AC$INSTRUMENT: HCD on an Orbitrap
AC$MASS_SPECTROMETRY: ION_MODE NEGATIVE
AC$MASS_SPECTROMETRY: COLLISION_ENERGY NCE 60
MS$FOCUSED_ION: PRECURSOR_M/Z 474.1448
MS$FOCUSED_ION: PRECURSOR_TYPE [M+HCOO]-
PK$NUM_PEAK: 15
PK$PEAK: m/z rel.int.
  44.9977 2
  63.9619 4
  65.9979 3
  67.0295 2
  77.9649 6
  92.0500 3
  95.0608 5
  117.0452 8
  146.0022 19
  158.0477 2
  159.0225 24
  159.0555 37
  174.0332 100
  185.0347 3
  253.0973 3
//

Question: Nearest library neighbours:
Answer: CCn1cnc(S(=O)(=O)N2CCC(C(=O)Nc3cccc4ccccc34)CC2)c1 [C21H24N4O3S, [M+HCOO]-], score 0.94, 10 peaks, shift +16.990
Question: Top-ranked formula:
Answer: C20H23N5O4S
Question: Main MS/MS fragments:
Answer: 95.0608 C5H7N2-; 77.9649 NO2S-; 63.9619 O2S-
Question: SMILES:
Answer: CCn1cnc(S(=O)(=O)N2CCC(C(=O)Nc3cccc(-c4ccno4)c3)CC2)c1
Question: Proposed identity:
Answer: 1-[(1-ETHYL-1H-IMIDAZOL-4-YL)SULFONYL]-N-[3-(1,2-OXAZOL-5-YL)PHENYL]PIPERIDINE-4-CARBOXAMIDE
